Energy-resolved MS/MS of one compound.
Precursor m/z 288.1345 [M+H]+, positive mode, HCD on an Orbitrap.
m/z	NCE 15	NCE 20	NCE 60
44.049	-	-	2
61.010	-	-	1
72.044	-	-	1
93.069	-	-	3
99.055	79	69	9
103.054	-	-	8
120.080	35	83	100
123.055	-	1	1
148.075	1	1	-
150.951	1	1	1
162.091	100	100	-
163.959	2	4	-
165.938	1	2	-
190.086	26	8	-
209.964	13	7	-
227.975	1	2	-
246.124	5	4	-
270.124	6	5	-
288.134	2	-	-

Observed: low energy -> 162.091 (C10H12NO+) base peak; high energy -> 120.080 (C8H10N+) base peak.
Fragment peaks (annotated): 190.086 C11H12NO2+, 162.091 C10H12NO+, 120.080 C8H10N+, 99.055 C4H7N2O+. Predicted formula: C15H17N3O3. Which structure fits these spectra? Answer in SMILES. CC(=O)NC(Cc1ccccc1)C(=O)Nc1cc(C)on1.
